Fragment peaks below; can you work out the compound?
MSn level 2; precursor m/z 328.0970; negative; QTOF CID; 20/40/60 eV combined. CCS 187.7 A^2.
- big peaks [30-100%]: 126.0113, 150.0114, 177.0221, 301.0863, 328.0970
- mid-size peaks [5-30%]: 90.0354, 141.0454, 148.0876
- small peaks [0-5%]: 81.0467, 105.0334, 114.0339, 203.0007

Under [M-H]-, neutral M equals 328.0970 + 1.0073 = 329.1043 Da.
Accurate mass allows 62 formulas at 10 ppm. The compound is C16H16ClN5O (-0.2 ppm, 11 rings plus double bonds).
Here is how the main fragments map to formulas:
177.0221 C9H6ClN2-, loss of C7H9N3O
141.0454 C9H5N2-, loss of C7H10ClN3O
90.0354 C6H4N-, loss of C10H11ClN4O
Which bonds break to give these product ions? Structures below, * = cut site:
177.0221 *c1cnn(-c2ccccc2Cl)c1
141.0454 *c1cnn(-c2ccccc2*)c1
Output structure CCCn1cc(NC(=O)c2cnn(-c3ccccc3Cl)c2)cn1, formula C16H16ClN5O.
